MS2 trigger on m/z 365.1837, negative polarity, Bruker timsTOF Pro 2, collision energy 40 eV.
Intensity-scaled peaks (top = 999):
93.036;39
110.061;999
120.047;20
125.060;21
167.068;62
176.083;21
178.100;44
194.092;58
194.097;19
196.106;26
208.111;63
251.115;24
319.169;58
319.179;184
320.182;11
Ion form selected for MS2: [M+HCOO]-. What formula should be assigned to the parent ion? C17H25N4O5-. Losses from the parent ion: CH2O2 (formic acid from the adduct) to 319.179. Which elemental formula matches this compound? C16H24N4O3. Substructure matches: amide; alcohol. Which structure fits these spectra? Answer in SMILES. Cn1nc(C2CC(O)C(CNC(=O)C=C3CCC3)C2)n(C)c1=O.
